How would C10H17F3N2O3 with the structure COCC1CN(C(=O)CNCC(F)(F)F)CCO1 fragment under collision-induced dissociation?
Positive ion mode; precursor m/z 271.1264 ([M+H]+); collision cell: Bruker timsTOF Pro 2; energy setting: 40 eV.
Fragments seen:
MAJOR: m/z 92.032 [C3H4F2N+], 112.038 [C3H5F3N+]
MODERATE: m/z 100.077 [C5H10NO+], 132.103 [C6H14NO2+]
MINOR: m/z 74.061 [C3H8NO+]
Collision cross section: 154.6
